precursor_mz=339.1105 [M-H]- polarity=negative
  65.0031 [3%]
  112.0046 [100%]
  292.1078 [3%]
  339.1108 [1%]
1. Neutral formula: C17H16N4O4
2. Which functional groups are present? amide, nitro, benzene ring, furan, pyrazole
3. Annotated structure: Cc1cc(C)n(-c2ccccc2CNC(=O)c2ccc([N+](=O)[O-])o2)n1
4. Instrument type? Bruker timsTOF Pro 2
5. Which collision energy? 20 eV
6. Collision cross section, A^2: 184.7
